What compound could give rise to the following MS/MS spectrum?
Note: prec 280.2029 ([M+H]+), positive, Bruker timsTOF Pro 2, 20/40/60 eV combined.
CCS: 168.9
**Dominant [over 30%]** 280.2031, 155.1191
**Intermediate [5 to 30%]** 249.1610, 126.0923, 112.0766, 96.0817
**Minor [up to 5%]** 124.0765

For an [M+H]+ ion, the uncharged species has mass 280.2029 - 1.0073 = 279.1956 Da.
Searched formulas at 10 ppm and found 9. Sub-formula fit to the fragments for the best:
C8H25N9S +0.9 ppm, 11%
C15H25N3O2 +3.4 ppm, 100%
C10H26ClN7 +6.5 ppm, 7%
C8H22FN9O +8.9 ppm, 98%
C10H23F2N7 -9.6 ppm, 11%
Formula C15H25N3O2 matches the most product ion signal (+3.4 ppm, 5 rings plus double bonds).
Major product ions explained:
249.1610 C14H21N2O2+, loss of methylamine (CH5N)
155.1191 C8H15N2O+, loss of C7H11NO
126.0923 C7H12NO+, loss of C8H14N2O
112.0766 C6H10NO+, loss of C9H16N2O
96.0817 C6H10N+, loss of C9H16N2O2
Fragment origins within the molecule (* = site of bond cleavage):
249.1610 *C(=O)C1CCN(CC(=O)N(CC=C)CC=C)CC1
155.1191 *CN1CCC(C(=O)NC)CC1
126.0923 *C(=O)N(CC=C)CC=C
96.0817 *N(CC=C)CC=C
Here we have 1-{[bis(prop-2-en-1-yl)carbamoyl]methyl}-N-methylpiperidine-4-carboxamide, C15H25N3O2, whose SMILES is C=CCN(CC=C)C(=O)CN1CCC(C(=O)NC)CC1.
